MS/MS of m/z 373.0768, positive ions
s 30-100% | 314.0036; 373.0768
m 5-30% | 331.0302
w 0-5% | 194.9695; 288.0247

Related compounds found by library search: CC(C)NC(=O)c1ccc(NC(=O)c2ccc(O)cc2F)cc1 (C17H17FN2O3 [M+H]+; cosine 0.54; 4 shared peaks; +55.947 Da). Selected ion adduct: [M+H]+. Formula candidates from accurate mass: C15H7F3N8O (+0.1 ppm), C19H17ClN2O2S (-1.1 ppm), C10H21N4O5PS2 (+1.1 ppm), C16H20O6S2 (-1.6 ppm), C8H13F5N4O7 (-2.5 ppm); 84 CHNOPSFCl formulas within 5 ppm. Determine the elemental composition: C19H17ClN2O2S. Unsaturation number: 12. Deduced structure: c1(C(=O)Nc2cccc(C(=O)NC(C)C)c2)sc2ccccc2c1Cl. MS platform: Orbitrap ID-X. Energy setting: 20% (normalized).
